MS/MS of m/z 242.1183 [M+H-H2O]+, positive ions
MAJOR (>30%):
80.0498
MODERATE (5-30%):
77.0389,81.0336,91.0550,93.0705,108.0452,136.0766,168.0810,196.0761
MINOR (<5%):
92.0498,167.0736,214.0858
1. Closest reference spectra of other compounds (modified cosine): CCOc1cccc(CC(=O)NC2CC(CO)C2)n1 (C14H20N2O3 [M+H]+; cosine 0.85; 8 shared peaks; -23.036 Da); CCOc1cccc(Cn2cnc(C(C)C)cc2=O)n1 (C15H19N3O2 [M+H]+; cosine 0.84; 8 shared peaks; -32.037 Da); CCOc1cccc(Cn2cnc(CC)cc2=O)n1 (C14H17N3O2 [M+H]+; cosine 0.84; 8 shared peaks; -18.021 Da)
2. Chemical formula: C15H17NO3
3. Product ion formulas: 196.0761 C13H10NO+; 168.0810 C12H10N+; 136.0766 C8H10NO+; 108.0452 C6H6NO+; 93.0705 C7H9+; 91.0550 C7H7+; 80.0498 C5H6N+; 77.0389 C6H5+
4. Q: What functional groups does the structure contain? alcohol, benzene ring, pyridine
5. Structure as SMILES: c1ccc(OCC)nc1COc1ccccc1CO
6. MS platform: Bruker timsTOF Pro 2
7. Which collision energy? 40 eV
8. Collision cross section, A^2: 149.7
